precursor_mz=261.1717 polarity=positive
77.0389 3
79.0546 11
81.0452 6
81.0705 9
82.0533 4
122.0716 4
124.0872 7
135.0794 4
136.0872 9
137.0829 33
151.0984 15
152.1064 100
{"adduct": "[M+H]+", "formula": "C14H20N4O", "precursor_ion": "C14H21N4O+", "fragments": "151.0984 C7H11N4+; 137.0829 C6H9N4+; 79.0546 C6H7+", "name": "(1R,2S)-N-{[2-(dimethylamino)pyrimidin-4-yl]methyl}-[1,1'-bi(cyclopropane)]-2-carboxamide", "smiles": "CN(C)c1nccc(CNC(=O)C2CC2C2CC2)n1", "instrument": "Bruker timsTOF Pro 2", "collision_energy": "40 eV", "ccs": "169.1"}
